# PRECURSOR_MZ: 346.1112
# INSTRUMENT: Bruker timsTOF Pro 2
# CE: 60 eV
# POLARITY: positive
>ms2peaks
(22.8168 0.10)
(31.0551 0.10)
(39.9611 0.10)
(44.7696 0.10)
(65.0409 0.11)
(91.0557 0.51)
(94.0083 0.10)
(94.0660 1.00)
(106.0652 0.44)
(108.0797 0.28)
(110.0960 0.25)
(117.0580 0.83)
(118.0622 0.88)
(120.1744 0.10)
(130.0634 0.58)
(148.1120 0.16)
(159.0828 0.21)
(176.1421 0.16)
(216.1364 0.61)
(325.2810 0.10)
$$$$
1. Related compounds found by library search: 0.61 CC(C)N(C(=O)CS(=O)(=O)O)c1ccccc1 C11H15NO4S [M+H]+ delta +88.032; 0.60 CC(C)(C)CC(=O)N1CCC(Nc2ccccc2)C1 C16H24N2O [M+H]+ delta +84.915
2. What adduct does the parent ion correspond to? [M+H]+
3. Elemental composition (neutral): C18H19NO4S
4. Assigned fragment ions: 117.0580 C8H7N+, 106.0652 C7H8N+, 91.0557 C7H7+, 31.0551 C2H7+
5. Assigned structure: COc1cccc(OC)c1S(=O)(=O)N1CC2(CC2)c2ccccc21
